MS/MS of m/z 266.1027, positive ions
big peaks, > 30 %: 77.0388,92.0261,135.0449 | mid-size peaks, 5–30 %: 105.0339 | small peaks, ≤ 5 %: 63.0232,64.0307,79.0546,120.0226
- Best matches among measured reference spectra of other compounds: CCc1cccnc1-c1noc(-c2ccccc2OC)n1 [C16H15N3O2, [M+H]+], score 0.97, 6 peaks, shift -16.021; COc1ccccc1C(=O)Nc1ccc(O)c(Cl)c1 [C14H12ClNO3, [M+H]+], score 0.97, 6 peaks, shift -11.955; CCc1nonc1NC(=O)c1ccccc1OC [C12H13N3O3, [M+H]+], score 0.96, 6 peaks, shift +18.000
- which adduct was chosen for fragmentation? [M+H]+
- Formula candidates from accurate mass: C13H15NO5 (+1.5 ppm), C6H13ClFN9 (-4.6 ppm), C8H15F4NO4 (+6.4 ppm), C11H12FN5O2 (-7.8 ppm), C12H16N3O2P (-9.8 ppm); 15 CHNOPSFCl formulas within 10 ppm
- Suggest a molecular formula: C13H15NO5
- Which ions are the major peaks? 135.0449 C8H7O2+, 120.0226 C7H4O2+, 105.0339 C7H5O+, 92.0261 C6H4O+, 79.0546 C6H7+, 77.0388 C6H5+
- Lost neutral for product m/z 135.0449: C5H9NO3
- Structural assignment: COc1ccccc1C(=O)NC1CCOC1C(=O)O
- Proper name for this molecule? rac-(2R,3S)-3-(2-methoxybenzamido)oxolane-2-carboxylic acid
- Which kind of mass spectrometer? Bruker timsTOF Pro 2
- Which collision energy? 60 eV
- Collision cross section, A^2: 155.2
